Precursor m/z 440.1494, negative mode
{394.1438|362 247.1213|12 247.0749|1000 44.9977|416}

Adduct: [M+HCOO]-
Candidate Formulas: C21H22ClN5O (-0.2 ppm), C14H21F4N7S (-0.8 ppm), C14H29F3NO4PS (+1.3 ppm), C19H18FN7O2 (+1.5 ppm), C17H28F2NO3PS (+4.1 ppm); 62 CHNOPSFCl formulas within 5 ppm
Formula: C21H22ClN5O
Neutral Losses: CH2O2 (formic acid from the adduct) to 394.1438
Smiles: CC(NC(=O)N1CCn2c(Cc3ccccc3Cl)nnc2C1)c1ccccc1
Instrument: Orbitrap ID-X
Collision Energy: NCE 20
